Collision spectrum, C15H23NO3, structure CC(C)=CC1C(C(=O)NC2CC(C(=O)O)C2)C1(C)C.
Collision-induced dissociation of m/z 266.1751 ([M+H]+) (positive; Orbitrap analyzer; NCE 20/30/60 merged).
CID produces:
mz  int  assignment
41.038  33  C3H5+
43.018  22  C2H3O+
53.038  11  C4H5+
55.054  13  C4H7+
57.070  14  C4H9+
67.054  23  C5H7+
69.070  100  C5H9+
79.054  12  C6H7+
81.070  59  C6H9+
83.085  17  C6H11+
123.117  92  C9H15+
124.039  91  C6H6NO2+
125.132  14  C9H17+
142.050  35  C6H8NO3+
151.112  72  C10H15O+
266.175  30  C15H24NO3+
